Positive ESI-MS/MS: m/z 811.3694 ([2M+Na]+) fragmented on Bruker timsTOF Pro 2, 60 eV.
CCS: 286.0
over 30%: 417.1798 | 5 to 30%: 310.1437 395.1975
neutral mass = 394.1893
formula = C23H26N2O4
fragments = 310.1437 C19H20NO3+
groups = amide; lactam; benzene ring
smiles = O=C(Nc1cccc(CN2CCCC2=O)c1)c1ccc(OCC2CCCO2)cc1
